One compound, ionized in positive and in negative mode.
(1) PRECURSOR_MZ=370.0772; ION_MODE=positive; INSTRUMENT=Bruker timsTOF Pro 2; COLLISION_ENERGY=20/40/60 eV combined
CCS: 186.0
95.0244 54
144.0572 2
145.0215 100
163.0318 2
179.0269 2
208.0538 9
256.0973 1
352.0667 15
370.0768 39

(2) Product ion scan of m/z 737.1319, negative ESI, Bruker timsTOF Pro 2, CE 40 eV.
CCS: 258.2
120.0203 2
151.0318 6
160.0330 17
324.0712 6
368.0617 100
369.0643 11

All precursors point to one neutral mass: 369.0699 from 370.0772 as [M+H]+, 369.0696 from 737.1319 as [2M-H]-.
Q: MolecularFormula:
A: C16H14ClF2N3O3
Q: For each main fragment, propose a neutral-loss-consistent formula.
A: from the [2M-H]- precursor, 368.0617 C16H13ClF2N3O3-; 160.0330 C5H4F2N3O-; 151.0318 C9H8Cl-
Q: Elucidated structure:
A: O=C(O)C1CN(C(=O)c2cnn(C(F)F)c2)CC1c1ccc(Cl)cc1
Q: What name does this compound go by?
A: (3S,4R)-4-(4-chlorophenyl)-1-[1-(difluoromethyl)-1H-pyrazole-4-carbonyl]pyrrolidine-3-carboxylic acid
